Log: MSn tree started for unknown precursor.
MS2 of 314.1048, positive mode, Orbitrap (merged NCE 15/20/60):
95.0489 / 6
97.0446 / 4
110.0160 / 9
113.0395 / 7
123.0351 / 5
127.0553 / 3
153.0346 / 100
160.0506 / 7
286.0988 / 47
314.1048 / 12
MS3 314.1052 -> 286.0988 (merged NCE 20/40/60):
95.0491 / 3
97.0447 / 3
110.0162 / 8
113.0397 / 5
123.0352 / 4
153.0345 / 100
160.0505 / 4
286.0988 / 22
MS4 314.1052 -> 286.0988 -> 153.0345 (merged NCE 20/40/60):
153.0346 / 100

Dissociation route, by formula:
C15H13FN5O2+ -(N2)-> C15H13FN3O2+ -(C7H7N3)-> C8H6FO2+
adduct: [M+H]+
formula: C15H12FN5O2
smiles: COc1ccc(C(=O)Nc2cccc(-c3nn[nH]n3)c2)c(F)c1
